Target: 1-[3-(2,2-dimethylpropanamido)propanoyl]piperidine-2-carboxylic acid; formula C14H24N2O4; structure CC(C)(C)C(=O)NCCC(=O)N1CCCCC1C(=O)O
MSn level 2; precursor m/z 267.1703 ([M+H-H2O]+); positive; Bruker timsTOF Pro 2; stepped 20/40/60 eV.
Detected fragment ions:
No. | mass | Abund | ion
1 | 84.081 | 999 | C5H10N+
2 | 138.092 | 620 | C8H12NO+
3 | 156.103 | 20 | C8H14NO2+
4 | 166.087 | 657 | C9H12NO2+
